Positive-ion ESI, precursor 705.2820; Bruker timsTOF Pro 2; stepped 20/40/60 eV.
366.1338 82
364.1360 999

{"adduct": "[2M+Na]+", "neutral_mass": "341.1461", "formula": "C17H24FNO3S"}
